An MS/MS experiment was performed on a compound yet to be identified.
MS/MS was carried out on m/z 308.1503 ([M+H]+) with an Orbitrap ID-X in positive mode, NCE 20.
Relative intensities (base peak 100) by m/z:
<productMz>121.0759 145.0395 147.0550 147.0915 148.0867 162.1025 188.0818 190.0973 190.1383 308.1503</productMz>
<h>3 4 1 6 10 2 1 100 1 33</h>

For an [M+H]+ ion, the uncharged species has mass 308.1503 - 1.0073 = 307.1430 Da.
How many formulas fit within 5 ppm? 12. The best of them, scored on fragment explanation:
C17H17N5O -0.9 ppm, 100%
C9H19ClFN9 -1.9 ppm, 86%
C14H18FN5O2 -4.7 ppm, 100%
Equal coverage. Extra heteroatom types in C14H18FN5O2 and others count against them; C17H17N5O stands (-0.9 ppm, RDBE 12).
Assign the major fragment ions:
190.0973 C10H12N3O+, loss of C7H6N2
148.0867 C8H10N3+, loss of C9H8N2O
147.0915 C9H11N2+, loss of C8H7N3O
145.0395 C8H5N2O+, loss of C9H13N3
Structural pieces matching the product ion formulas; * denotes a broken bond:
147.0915 *CCN(CC*)c1ccccn1
145.0395 *c1nc(-c2ccccc2)no1
Here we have 1-(3-PHENYL-1,2,4-OXADIAZOL-5-YL)-4-(PYRIDIN-2-YL)PIPERAZINE, C17H17N5O, whose SMILES is c1ccc(-c2noc(N3CCN(c4ccccn4)CC3)n2)cc1.
